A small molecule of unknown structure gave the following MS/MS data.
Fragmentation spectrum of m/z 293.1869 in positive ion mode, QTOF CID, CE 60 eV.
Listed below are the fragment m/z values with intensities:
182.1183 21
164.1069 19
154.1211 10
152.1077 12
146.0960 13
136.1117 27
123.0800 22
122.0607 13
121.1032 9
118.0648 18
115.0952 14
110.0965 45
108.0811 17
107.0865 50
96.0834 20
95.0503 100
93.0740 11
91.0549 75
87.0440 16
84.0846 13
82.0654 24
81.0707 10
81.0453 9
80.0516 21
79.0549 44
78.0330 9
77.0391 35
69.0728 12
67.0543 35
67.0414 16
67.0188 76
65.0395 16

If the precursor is [M+H]+, then M = 293.1869 - 1.0073 = 292.1796 Da.
Candidate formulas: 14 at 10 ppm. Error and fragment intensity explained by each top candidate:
C9H24N8OS +0.8 ppm, 70%
C16H24N2O3 +3.2 ppm, 87%
C9H21FN8O2 +8.5 ppm, 74%
The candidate C16H24N2O3 wins on explained fragment intensity; error +3.2 ppm, RDBE 6.
Explained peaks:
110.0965 C7H12N+, loss of C9H13NO3
107.0865 C8H11+, loss of C8H14N2O3
95.0503 C6H7O+, loss of C10H18N2O2
91.0549 C7H7+, loss of C9H18N2O3
79.0549 C6H7+, loss of C10H18N2O3
67.0543 C5H7+, loss of C11H18N2O3
67.0188 C4H3O+, loss of C12H22N2O2
Explained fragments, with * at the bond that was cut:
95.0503 *C(=O)C=C1CCC1
67.0543 *C=C1CCC1
It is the C16H24N2O3 compound drawn as NC(=O)C1CCOC1C1CCN(C(=O)C=C2CCC2)CC1.
